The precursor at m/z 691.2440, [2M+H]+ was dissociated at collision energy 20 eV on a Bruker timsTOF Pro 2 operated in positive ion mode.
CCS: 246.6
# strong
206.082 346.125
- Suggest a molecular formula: C19H17F2NO3
